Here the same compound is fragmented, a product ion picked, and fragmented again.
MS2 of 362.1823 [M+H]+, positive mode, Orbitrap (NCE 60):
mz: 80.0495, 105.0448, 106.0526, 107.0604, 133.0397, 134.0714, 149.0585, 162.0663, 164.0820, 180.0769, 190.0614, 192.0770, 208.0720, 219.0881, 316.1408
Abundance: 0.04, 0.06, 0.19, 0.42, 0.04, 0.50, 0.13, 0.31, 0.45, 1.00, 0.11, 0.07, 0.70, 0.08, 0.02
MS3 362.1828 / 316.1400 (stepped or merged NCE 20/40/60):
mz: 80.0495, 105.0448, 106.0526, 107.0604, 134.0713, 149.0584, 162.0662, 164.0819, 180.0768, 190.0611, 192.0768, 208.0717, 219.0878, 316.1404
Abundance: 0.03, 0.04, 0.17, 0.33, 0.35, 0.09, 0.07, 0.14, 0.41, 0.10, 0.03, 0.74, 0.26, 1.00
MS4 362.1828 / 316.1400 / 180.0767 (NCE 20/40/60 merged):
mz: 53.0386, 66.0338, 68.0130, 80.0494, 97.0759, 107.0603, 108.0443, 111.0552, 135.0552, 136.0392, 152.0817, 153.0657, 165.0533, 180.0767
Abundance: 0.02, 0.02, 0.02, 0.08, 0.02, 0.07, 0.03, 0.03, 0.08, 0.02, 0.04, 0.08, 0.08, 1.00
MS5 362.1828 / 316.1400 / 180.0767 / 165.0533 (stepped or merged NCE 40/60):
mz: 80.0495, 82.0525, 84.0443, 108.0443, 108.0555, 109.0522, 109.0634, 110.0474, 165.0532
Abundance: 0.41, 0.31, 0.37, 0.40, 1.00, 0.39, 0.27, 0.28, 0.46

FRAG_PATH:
C17H24N5O4+, minus C2H6O gives C15H18N5O3+
Q: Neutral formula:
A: C17H23N5O4
Q: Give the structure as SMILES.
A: CCOC(=O)NC1CCN(C(=O)c2cc(C)nc3c2c(=O)[nH]n3C)CC1
